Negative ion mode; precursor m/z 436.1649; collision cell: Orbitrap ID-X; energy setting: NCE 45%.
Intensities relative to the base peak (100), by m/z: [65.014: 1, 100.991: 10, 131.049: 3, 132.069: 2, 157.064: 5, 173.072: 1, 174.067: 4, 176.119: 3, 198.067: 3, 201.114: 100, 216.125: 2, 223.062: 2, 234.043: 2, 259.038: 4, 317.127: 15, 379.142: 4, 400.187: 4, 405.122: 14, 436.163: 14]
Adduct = [M-H]-
Formula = C22H24ClN7O
Neutral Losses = CH5N (methylamine) to 405.122, ClH (hydrogen chloride) to 400.187
Smiles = CNC(=O)c1ccccc1Nc1nc(Nc2ccc(N3CCNCC3)cc2)ncc1Cl
